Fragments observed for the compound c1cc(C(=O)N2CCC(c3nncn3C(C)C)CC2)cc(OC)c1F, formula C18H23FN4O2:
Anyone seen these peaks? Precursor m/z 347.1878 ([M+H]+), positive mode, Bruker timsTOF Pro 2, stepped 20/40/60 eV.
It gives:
347.1888 656
305.1416 174
153.0358 999
125.0402 231
110.0167 65
97.0453 29
95.0296 123
77.0393 72
Ion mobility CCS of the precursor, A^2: 183.1
